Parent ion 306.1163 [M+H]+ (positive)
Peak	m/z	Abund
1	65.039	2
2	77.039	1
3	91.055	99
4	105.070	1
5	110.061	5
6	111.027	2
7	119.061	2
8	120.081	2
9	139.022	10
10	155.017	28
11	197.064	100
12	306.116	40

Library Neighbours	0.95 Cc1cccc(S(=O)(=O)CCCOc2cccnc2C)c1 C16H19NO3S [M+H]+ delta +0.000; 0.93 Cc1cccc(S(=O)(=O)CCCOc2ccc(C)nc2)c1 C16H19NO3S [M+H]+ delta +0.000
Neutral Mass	305.1086
Candidate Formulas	C16H19NO3S (+1.5 ppm), C13H20FNO4S (-2.2 ppm), C16H16FNO4 (+8.8 ppm), C12H21ClN3O2P (+9.9 ppm); 38 CHNOPSFCl formulas within 10 ppm
Formula	C16H19NO3S
Precursor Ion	C16H20NO3S+
Fragments	197.064 C10H13O2S+; 155.017 C7H7O2S+; 139.022 C7H7OS+; 110.061 C6H8NO+; 91.055 C7H7+
Rdbe	8
Groups	sulfone, benzene ring, pyridine
Smiles	Cc1ccc(S(=O)(=O)CCCOc2ccc(C)nc2)cc1
Instrument	Bruker timsTOF Pro 2
Collision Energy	stepped 20/40/60 eV
Ccs	173.6
